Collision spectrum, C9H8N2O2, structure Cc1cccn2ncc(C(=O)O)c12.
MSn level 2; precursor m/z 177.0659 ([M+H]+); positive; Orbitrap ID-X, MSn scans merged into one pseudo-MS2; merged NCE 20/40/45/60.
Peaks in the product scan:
51.0229	19
65.0384	11
79.0540	12
86.0032	14
95.0489	12
96.0442	6
104.0493	30
106.0650	39
110.0598	27
131.0603	34	C8H7N2+
132.0681	22	C8H8N2+
133.0759	19	C8H9N2+
177.0659	100	C9H9N2O2+
